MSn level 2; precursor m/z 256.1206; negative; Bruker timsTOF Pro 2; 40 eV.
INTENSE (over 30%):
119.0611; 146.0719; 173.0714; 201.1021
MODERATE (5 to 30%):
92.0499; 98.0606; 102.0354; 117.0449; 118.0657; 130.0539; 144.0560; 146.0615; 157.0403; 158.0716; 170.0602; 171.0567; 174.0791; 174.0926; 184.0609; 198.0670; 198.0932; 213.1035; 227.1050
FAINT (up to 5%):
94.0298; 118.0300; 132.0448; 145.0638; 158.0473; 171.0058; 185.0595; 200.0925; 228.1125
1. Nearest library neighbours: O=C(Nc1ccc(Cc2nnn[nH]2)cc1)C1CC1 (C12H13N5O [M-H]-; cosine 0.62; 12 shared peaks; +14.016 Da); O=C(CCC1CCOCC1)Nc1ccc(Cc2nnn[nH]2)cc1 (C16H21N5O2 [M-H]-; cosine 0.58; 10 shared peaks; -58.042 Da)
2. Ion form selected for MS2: [M-H]-
3. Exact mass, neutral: 257.1277
4. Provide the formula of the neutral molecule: C13H15N5O
5. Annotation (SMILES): O=C(Nc1ccc(Cc2nnn[nH]2)cc1)C1CCC1
